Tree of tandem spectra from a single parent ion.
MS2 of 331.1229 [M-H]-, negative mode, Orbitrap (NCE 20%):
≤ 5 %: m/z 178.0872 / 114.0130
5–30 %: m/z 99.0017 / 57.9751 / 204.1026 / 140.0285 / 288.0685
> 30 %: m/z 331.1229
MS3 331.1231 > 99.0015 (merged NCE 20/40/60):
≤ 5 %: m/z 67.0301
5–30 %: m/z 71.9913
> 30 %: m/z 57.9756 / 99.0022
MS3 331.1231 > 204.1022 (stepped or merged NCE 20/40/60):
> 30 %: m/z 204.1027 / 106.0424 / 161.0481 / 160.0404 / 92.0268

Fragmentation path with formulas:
C16H19N4O2S- -(C13H16N2O2)-> C3H3N2S-
C16H19N4O2S- -(C4H5N3S)-> C12H14NO2-
- Neutral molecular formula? C16H20N4O2S
- Translate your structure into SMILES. n1nc(N2CC(NC(=O)c3ccc(OC(C)C)cc3)C2)sc1C
